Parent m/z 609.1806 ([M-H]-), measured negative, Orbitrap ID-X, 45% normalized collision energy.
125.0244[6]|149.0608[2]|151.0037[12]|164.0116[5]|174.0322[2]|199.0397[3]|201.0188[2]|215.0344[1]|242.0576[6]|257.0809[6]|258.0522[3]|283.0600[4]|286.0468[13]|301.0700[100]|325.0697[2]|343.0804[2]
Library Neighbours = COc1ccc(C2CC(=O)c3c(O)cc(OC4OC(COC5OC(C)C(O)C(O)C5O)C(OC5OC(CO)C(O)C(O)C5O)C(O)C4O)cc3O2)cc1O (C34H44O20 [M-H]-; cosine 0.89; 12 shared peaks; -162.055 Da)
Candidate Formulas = C31H30ClF3N6S (-2.4 ppm), C28H34O15 (-3.1 ppm), C15H35ClF4N10O5S2 (+3.4 ppm); 449 CHNOPSFCl formulas within 5 ppm
Formula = C28H34O15
Np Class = Shikimates and Phenylpropanoids; Flavonoids
Name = Neohesperidin
Smiles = COc1ccc(C2CC(=O)c3c(O)cc(OC4OC(CO)C(O)C(O)C4OC4OC(C)C(O)C(O)C4O)cc3O2)cc1O
